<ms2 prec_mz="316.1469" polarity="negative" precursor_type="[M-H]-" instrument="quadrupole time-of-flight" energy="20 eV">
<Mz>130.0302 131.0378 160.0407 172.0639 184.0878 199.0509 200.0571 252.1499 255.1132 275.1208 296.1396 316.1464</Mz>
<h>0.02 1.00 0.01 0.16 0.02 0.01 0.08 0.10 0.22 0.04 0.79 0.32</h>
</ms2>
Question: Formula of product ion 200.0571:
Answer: C11H8N2O2-
Question: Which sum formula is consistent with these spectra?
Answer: C17H20FN3O2
Question: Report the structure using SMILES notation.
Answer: Cc1noc(-c2ccccc2)c1NC(=O)N1CCCC(C)(F)C1
